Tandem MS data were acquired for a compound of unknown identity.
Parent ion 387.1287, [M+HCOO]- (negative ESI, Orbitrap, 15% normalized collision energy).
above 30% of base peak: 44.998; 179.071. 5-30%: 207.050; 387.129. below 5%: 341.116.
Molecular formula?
C16H22O8
Compound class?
Organic oxygen compounds > Organooxygen compounds
Annotation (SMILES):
O1C(CO)C(O)C(O)C(O)C1Oc1ccc(C(=O)CC)cc1OC
Compound:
Praeroside
